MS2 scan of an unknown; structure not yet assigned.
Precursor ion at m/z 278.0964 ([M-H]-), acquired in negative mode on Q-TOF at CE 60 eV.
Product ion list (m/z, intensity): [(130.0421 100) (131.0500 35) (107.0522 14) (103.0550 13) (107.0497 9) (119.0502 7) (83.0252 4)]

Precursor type [M-H]-; M(neutral) = 278.0964 + 1.0073 = 279.1037 Da.
Of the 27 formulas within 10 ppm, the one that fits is C13H17N3O2S (-1.7 ppm, RDBE 7).
Product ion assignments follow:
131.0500 C9H7O-, loss of C4H9N3OS
119.0502 C8H7O-, loss of C5H9N3OS
107.0497 C7H7O-, loss of C6H9N3OS
103.0550 C8H7-, loss of C5H9N3O2S
Annotation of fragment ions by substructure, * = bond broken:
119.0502 *C(*)Cc1ccc(O)cc1
107.0497 *Cc1ccc(O)cc1
Best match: c1cc(CC(CO)Nc2nc(CC)ns2)ccc1O [C13H17N3O2S]
